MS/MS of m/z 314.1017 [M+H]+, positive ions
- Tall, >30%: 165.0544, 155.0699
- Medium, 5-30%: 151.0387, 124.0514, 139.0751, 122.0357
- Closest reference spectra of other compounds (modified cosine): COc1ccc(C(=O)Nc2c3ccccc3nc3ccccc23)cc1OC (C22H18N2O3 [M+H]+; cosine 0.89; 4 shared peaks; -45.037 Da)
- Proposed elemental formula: C17H15NO5
- Groups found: lactone; amide; methoxy; benzene ring
- SMILES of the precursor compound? COc1cc(OC)cc(C(=O)Nc2ccc3c(c2)COC3=O)c1
- Putative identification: 3,5-dimethoxy-N-(1-oxo-1,3-dihydro-2-benzofuran-5-yl)benzamide
- Instrument: Orbitrap ID-X
- Energy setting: NCE 45%
